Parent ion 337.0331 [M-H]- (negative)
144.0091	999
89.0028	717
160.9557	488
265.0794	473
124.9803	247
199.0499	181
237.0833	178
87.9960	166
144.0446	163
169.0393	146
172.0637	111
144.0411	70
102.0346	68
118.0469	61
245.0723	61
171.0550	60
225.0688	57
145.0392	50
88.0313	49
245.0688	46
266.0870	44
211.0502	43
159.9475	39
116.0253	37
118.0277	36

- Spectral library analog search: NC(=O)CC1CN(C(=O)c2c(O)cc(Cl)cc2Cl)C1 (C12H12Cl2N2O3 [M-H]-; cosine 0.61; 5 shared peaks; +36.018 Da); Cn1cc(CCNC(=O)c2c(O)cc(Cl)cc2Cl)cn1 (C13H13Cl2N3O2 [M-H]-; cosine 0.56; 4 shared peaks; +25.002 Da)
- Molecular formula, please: C13H14Cl2F2N2O2
- Fragmentation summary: 160.9557 C6H3Cl2O-; 144.0091 C8H2NO2-; 89.0028 C6HO-
- Can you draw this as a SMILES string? O=C(c1c(O)cc(Cl)cc1Cl)N1CCN(CC(F)F)CC1
- Molecule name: 3,5-dichloro-2-[4-(2,2-difluoroethyl)piperazine-1-carbonyl]phenol
- MS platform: Bruker timsTOF Pro 2
- Which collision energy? 60 eV
- Collision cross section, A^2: 171.7
